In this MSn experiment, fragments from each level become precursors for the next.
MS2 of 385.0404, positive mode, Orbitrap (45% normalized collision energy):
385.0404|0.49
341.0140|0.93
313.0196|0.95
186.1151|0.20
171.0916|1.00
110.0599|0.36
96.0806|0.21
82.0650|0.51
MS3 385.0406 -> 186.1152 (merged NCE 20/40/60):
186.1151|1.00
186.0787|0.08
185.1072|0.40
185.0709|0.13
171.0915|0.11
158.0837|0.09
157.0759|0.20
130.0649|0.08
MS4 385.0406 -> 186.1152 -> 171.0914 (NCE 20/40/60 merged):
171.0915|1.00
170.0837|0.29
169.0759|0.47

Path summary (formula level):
C15H18IN2O2+ -(C3H4IO2)-> C12H14N2+ -(CH3)-> C11H11N2+
Adduct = [M+H]+
Formula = C15H17IN2O2
Smiles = Ic1ccc(N2CCC=C(N3CCOCC3)C2=O)cc1
